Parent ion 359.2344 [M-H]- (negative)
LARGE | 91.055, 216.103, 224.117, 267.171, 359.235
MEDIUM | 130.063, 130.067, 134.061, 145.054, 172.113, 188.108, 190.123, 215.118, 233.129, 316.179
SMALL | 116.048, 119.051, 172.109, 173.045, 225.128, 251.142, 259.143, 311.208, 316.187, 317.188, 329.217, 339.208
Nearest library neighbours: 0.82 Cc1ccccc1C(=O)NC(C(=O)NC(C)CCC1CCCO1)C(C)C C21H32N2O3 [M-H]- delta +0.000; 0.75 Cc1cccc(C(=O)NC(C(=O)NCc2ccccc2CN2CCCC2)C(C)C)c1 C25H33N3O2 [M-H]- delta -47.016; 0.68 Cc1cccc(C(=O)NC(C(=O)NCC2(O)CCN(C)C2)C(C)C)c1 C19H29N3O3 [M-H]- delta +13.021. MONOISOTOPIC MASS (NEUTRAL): 360.2413. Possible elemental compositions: C21H32N2O3 (+1.1 ppm), C16H33ClN6O (+3.4 ppm), C15H33N6O2P (+3.9 ppm); 20 CHNOPSFCl formulas within 10 ppm. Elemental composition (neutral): C21H32N2O3. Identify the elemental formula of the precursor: C21H31N2O3-. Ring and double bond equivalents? 7. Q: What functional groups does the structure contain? amide, benzene ring. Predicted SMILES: Cc1ccc(C(=O)NC(C(=O)NC(C)CCC2CCCO2)C(C)C)cc1. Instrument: Bruker timsTOF Pro 2. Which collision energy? 40 eV. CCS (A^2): 193.1.
